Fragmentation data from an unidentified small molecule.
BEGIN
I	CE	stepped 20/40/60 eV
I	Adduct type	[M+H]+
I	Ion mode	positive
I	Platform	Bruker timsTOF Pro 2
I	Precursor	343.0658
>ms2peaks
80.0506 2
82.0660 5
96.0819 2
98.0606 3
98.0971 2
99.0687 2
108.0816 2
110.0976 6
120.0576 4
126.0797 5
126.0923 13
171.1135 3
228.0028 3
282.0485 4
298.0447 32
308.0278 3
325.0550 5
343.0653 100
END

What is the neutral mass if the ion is [M+H]+? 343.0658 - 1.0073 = 342.0585 Da.
Elemental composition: C14H19BrN2O3, +1.8 ppm, RDBE 6.
Product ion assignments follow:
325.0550 C14H18BrN2O2+, loss of water (H2O)
298.0447 C13H17BrNO2+, loss of formamide (or NH3 + CO) (CH3NO)
282.0485 C13H17BrNO+, loss of CH3NO2
126.0923 C7H12NO+, loss of C7H8BrNO2
126.0797 C6H10N2O+, loss of C8H10BrO2
120.0576 C8H8O+, loss of C6H12BrN2O2
110.0976 C7H12N+, loss of C7H8BrNO3
82.0660 C5H8N+, loss of C9H12BrNO3
Interpreted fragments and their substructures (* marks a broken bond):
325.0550 *C1(C(N)=O)CCCN(CCOc2ccccc2Br)C1
298.0447 *C1(O)CCCN(CCOc2ccccc2Br)C1
282.0485 *C1(*)CCCN(CCOc2ccccc2Br)C1
126.0923 *CCN1CCCC(*)(O)C1
Compound: NC(=O)C1(O)CCCN(CCOc2ccccc2Br)C1; Formula: C14H19BrN2O3
